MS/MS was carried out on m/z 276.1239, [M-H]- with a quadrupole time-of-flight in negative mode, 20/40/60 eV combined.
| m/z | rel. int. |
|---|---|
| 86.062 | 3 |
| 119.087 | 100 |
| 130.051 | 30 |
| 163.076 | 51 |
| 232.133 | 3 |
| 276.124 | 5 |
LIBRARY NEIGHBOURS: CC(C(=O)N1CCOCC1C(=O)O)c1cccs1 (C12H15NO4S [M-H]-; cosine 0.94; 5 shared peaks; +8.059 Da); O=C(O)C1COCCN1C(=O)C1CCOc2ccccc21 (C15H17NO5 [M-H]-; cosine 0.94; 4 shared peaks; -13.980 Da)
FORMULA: C15H19NO4
FRAGMENTS: 130.051 C5H8NO3-; 119.087 C9H11-
SMILES: CCC(C(=O)N1CCOCC1C(=O)O)c1ccccc1
